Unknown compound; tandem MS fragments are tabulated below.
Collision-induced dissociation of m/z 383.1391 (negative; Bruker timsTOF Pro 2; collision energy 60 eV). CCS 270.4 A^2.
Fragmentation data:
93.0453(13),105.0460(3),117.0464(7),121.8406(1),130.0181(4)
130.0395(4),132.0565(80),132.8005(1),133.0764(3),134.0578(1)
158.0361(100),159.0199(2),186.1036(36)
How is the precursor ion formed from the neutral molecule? [M+Cl]-
What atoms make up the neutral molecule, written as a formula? C19H20N6O
What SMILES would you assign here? O=C(Nc1ccc2nccn2c1)N1Cc2cccnc2N2CCCC2C1
